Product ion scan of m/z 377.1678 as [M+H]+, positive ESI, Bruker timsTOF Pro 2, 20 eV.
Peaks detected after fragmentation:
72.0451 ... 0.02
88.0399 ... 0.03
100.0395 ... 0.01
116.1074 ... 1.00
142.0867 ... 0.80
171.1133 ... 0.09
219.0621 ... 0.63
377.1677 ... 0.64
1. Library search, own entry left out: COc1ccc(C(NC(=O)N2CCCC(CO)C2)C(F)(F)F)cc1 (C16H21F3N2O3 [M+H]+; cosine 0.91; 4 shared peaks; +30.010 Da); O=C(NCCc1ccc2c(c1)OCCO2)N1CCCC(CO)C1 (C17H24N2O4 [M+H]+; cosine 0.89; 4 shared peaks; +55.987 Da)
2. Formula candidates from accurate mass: C13H28ClF2N4O2P (-0.3 ppm), C20H22F2N2O3 (+1.8 ppm), C18H30FO3PS (-8.5 ppm); 96 CHNOPSFCl formulas within 10 ppm
3. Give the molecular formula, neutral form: C20H22F2N2O3
4. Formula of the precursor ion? C20H23F2N2O3+
5. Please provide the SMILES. CCC1COCCN1C(=O)NCc1ccc(Oc2ccccc2F)c(F)c1
